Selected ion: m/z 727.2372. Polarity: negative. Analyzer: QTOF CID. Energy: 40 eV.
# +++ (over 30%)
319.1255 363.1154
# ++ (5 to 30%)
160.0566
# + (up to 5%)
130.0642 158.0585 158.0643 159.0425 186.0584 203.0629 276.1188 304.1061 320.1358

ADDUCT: [2M-H]-
FORMULA: C21H17FN2O3
RDBE: 14
SMILES: Cc1cc(C(=O)NC2(C(=O)O)Cc3ccccc3C2)c2ccc(F)cc2n1
NAME: 2-(7-fluoro-2-methylquinoline-4-amido)-2,3-dihydro-1H-indene-2-carboxylic acid
